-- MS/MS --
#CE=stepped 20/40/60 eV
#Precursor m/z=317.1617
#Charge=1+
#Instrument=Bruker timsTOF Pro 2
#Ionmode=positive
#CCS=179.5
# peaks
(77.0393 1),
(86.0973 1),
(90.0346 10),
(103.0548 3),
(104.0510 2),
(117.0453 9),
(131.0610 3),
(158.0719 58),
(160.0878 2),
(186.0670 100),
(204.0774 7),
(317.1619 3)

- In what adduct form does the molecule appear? [M+H]+
- Top-ranked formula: C16H20N4O3
- Putative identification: 1-[(propan-2-yl)carbamoyl]ethyl 3-(5-methyl-1H-1,2,4-triazol-3-yl)benzoate
- What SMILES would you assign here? Cc1nc(-c2cccc(C(=O)OC(C)C(=O)NC(C)C)c2)n[nH]1
